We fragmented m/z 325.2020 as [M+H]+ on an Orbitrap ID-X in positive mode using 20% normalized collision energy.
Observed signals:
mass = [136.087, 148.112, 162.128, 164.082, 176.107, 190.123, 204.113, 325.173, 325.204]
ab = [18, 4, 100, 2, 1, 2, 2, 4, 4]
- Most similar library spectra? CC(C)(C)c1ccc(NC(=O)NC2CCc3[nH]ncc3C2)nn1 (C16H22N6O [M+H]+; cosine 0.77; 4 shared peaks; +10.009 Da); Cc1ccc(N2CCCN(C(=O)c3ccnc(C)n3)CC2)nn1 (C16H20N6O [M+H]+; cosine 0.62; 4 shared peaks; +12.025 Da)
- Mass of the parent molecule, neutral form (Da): 324.1950
- Based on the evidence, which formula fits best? C19H24N4O
- Note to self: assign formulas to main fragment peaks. 162.128 C11H16N+, 148.112 C10H14N+, 136.087 C7H10N3+
- Structure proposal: CCC(Nc1ccc(C)cc1C)C(=O)NN=Cc1cccc(C)n1
